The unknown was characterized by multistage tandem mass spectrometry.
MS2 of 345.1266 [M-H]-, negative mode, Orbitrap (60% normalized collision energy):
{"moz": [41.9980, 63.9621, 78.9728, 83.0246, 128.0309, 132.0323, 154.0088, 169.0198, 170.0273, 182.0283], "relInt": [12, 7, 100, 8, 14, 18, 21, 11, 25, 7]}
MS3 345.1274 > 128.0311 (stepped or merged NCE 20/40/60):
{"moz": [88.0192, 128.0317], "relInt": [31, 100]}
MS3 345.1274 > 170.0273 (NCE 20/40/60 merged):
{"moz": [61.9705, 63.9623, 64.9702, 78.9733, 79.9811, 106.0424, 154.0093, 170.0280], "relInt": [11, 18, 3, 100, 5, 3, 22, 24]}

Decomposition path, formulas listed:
C18H21N2O3S- -(C12H13N2O2)-> C6H8OS-
C18H21N2O3S- -(C11H13NO)-> C7H8NO2S-
Suggest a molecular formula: C18H22N2O3S. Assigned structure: CCC(C(=O)NCCc1ccc(S(N)(=O)=O)cc1)c1ccccc1.
